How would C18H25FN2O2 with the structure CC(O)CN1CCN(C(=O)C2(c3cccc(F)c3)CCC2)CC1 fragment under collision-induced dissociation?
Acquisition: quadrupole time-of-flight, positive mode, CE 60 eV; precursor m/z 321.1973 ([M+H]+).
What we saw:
[83.0294:5]
[101.0387:11]
[109.0451:100]
[121.0449:24]
[127.0543:3]
[128.0619:4]
[129.0701:7]
[133.0450:5]
[134.0529:14]
[147.0607:6]
[149.0764:14]
Collision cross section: 176.2
